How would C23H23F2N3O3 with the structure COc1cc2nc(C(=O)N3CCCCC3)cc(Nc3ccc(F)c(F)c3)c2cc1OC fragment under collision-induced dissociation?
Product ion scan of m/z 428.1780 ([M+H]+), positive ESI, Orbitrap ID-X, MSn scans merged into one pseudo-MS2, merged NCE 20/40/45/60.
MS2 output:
MAJOR: 271.0678 [C15H9F2N2O+]	299.0628 [C16H9F2N2O2+]	315.0940 [C17H13F2N2O2+]	333.1045	428.1779 [C23H24F2N3O3+]. MODERATE: 284.0758 [C16H10F2N2O+]	300.0706 [C16H10F2N2O2+]	317.0731.
